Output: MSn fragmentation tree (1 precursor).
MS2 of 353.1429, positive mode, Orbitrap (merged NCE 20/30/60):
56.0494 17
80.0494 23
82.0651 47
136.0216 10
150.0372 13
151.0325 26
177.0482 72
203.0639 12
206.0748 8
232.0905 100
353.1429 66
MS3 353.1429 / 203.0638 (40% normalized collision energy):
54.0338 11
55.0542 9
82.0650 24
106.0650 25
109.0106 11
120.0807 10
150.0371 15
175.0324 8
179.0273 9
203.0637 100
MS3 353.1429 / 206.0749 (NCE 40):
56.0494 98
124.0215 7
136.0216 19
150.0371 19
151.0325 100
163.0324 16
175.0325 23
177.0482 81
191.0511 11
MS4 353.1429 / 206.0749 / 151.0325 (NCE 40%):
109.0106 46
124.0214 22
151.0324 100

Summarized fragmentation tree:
C19H21N4OS+, minus C8H10N2O gives C11H11N2S+
C19H21N4OS+, minus C9H9NO gives C10H12N3S+, minus C3H5N gives C7H7N2S+
1. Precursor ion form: [M+H]+
2. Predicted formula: C19H20N4OS
3. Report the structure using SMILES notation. c1ccccc1NC(=O)CN1CCN(c2nc3ccccc3s2)CC1
